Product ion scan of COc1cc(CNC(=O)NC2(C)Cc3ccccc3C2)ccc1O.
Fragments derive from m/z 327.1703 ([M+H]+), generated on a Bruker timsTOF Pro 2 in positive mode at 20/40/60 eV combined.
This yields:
ProductMz  Relative
=====================
91.0553    0.040
94.0419    0.106
122.0367   0.213
131.0863   0.153
137.0602   1.000
191.1184   0.128
327.1703   0.067
Ion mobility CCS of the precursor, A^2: 177.1
